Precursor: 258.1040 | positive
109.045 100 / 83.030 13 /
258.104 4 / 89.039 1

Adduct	[M+H]+
Neutral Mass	257.0964
Formula	C14H12FN3O
Precursor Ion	C14H13FN3O+
Smiles	C=C(C)c1nc(C#N)c(NCc2ccc(F)cc2)o1
Instrument	Bruker timsTOF Pro 2
Collision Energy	stepped 20/40/60 eV
Ccs	164.2
